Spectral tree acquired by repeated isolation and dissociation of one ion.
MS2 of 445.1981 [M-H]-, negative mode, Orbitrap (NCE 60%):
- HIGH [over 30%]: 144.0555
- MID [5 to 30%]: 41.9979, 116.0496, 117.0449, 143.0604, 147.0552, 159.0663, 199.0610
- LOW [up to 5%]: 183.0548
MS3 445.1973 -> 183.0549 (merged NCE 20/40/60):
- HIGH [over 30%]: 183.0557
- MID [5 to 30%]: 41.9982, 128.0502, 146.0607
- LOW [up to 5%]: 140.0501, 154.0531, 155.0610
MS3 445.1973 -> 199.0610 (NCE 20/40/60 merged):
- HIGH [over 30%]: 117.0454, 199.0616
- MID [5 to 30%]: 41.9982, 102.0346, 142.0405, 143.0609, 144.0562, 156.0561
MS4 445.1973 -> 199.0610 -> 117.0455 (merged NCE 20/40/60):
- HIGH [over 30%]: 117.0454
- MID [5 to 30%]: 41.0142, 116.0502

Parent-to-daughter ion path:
C24H25N6O3- -(C14H18N2O2)-> C10H7N4O-
{"formula": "C24H26N6O3", "smiles": "c1nc(NNC(=O)C(Cc2c[nH]c3ccccc23)NC(=O)OC(C)(C)C)c2ccccc2n1"}
